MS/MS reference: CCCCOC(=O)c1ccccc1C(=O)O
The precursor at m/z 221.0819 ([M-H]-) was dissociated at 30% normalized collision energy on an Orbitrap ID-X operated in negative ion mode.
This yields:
big peaks (above 30% of base peak): [69.034 [C4H5O-] 71.050 [C4H7O-] 121.029 [C7H5O2-]]
mid-size peaks (5-30%): [134.037 [C8H6O2-] 147.008 [C8H3O3-] 149.096 [C10H13O-]]
small peaks (below 5%): [177.091 [C11H13O2-] 221.081 [C12H13O4-]]
